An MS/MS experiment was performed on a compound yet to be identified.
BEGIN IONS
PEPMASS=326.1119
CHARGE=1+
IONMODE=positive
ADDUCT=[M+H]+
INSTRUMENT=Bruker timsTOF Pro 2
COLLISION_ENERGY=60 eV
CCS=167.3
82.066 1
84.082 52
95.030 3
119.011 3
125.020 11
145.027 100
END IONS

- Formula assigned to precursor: C15H15F3N3O2+
- Which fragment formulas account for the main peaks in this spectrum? 145.027 C7H4F3+, 125.020 C7H3F2+, 84.082 C5H10N+
- m/z 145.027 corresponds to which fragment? C7H4F3+
- what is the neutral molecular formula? C15H14F3N3O2
- Proper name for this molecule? 1-[2-(1,2,4-oxadiazol-3-yl)piperidin-1-yl]-2-(2,4,5-trifluorophenyl)ethan-1-one
- Structure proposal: O=C(Cc1cc(F)c(F)cc1F)N1CCCCC1c1ncon1
